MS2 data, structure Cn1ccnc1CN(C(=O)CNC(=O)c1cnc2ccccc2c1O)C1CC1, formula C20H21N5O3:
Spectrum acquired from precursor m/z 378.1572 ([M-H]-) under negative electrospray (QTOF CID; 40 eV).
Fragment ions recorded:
115.043	6	C8H5N-
128.051	77	C9H6N-
143.037	100
144.045	67	C9H6NO-
153.046	14	C10H5N2-
155.061	9	C10H7N2-
157.053	27	C8H5N4-
169.041	17	C10H5N2O-
171.032	53
182.049	3
183.056	89	C11H7N2O-
187.051	36	C10H7N2O2-
199.051	34	C11H7N2O2-
200.058	83
213.066	10	C12H9N2O2-
227.045	4	C12H7N2O3-
237.066	10
256.085	3
282.091	4
378.157	65	C20H20N5O3-
